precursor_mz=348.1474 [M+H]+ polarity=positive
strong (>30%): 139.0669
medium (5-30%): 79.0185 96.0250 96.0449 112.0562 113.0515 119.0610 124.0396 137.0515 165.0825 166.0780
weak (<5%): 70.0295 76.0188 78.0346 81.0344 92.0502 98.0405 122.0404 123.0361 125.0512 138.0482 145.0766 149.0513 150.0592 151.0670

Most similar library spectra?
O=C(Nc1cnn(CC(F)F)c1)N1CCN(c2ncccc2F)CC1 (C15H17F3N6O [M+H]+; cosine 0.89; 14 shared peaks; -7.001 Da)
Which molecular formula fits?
C16H18FN5O3
Functional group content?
amide; urea; pyridine; piperazine; furan; aryl fluoride
Any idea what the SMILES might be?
NC(=O)c1ccc(CNC(=O)N2CCN(c3ncccc3F)CC2)o1
Identify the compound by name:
N-[(5-carbamoylfuran-2-yl)methyl]-4-(3-fluoropyridin-2-yl)piperazine-1-carboxamide
Which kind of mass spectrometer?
Bruker timsTOF Pro 2
Collision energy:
60 eV
Collision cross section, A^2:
169.8
